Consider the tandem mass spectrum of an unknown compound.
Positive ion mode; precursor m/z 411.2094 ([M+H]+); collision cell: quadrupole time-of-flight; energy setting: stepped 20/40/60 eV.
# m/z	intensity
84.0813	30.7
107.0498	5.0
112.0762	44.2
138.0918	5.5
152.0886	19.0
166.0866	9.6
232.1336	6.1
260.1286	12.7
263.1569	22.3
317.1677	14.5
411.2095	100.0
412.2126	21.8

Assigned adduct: [M+H]+. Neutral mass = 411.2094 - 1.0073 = 410.2021 Da.
Mass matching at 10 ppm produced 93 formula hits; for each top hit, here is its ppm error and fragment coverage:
C14H28F2N8O2S -0.7 ppm, 89%
C21H28F2N2O4 +1.0 ppm, 89%
C24H27FN2O3 +3.8 ppm, 79%
Coverage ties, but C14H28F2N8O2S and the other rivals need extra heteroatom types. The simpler C21H28F2N2O4 is right (+1.0 ppm; RDBE 8).
Working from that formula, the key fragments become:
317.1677 C15H23F2N2O3+, loss of C6H6O
263.1569 C12H21F2N2O2+, loss of C9H8O2
260.1286 C15H18NO3+, loss of C6H11F2NO
232.1336 C14H18NO2+, loss of C7H11F2NO2
166.0866 C9H12NO2+, loss of C12H17F2NO2
152.0886 C6H12F2NO+, loss of C15H17NO3
138.0918 C8H12NO+, loss of C13H17F2NO3
112.0762 C6H10NO+, loss of C15H19F2NO3
84.0813 C5H10N+, loss of C16H19F2NO4; tetrahydropyridinium (piperidine type)
The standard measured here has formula C21H28F2N2O4 and structure O=C(CCOc1ccccc1)N1CCCC(C(=O)N2CCC(O)(C(F)F)CC2)C1.
WARNING: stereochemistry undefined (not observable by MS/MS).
